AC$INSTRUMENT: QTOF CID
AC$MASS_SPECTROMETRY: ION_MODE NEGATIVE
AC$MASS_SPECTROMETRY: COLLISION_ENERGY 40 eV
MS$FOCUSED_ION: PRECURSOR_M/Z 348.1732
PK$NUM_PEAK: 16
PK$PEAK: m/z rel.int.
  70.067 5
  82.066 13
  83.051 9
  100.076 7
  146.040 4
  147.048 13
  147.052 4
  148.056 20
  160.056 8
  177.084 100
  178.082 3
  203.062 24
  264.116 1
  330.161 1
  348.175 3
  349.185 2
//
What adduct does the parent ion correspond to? [M-H]-
Formula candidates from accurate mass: C18H24FN3O3 (+0.9 ppm), C20H28ClNO2 (-1.1 ppm), C26H23N (-7.4 ppm); 37 CHNOPSFCl formulas within 10 ppm
Neutral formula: C18H24FN3O3
Elemental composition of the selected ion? C18H23FN3O3-
m/z 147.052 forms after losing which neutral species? C9H17N2O3
2D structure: CC(O)CC1COCCN1C(=O)NCCc1c[nH]c2cc(F)ccc12
